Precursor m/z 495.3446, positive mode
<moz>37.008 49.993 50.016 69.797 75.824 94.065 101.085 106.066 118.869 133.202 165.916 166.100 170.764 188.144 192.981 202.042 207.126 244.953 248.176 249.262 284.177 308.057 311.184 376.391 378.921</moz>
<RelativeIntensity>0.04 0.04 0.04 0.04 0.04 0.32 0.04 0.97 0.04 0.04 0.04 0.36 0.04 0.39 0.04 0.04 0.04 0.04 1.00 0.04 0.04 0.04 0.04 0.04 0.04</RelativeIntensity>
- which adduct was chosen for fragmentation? [2M+H]+
- Anyone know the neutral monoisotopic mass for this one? 247.1685
- what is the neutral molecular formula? C14H21N3O
- Main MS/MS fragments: 248.176 C14H22N3O+, 188.144 C13H18N+, 106.066 C7H8N+, 94.065 C6H8N+, 37.008 C3H+
- What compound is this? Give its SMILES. NC(=O)NCc1ccc(NC2CCCCC2)cc1
- What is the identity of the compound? {[4-(cyclohexylamino)phenyl]methyl}urea
- Which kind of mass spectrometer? Bruker timsTOF Pro 2
- Collision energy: 20/40/60 eV combined
- CCS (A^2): 225.0
